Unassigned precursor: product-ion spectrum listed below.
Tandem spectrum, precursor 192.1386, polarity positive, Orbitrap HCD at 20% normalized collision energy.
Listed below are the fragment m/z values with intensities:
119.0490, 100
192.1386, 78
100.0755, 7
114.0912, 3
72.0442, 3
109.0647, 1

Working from [M+H]+: M = 192.1386 - 1.0073 = 191.1313 Da.
We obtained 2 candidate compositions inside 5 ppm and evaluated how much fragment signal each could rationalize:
C12H17NO +1.6 ppm, 100%
C9H18FNO2 -4.4 ppm, 12%
Note: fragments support C12H17NO best. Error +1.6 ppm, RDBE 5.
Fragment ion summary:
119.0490 C8H7O+, loss of diethylamine (C4H11N)
100.0755 C5H10NO+, loss of C7H8
What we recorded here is Diethyltoluamide, with formula C12H17NO and SMILES CCN(CC)C(=O)c1cccc(C)c1.
